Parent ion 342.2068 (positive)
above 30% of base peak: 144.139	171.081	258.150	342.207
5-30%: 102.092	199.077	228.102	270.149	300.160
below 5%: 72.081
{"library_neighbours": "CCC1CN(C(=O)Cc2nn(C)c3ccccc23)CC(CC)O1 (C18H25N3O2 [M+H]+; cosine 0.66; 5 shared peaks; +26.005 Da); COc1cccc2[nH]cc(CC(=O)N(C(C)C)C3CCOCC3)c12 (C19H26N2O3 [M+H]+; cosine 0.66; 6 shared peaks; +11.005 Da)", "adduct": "[M+H]+", "formula": "C21H27NO3", "smiles": "COc1ccc2cccc(CC(=O)N(C(C)C)C3CCOCC3)c2c1", "name": "2-(7-methoxynaphthalen-1-yl)-N-(oxan-4-yl)-N-(propan-2-yl)acetamide", "instrument": "Bruker timsTOF Pro 2", "collision_energy": "20 eV", "ccs": "183.2"}
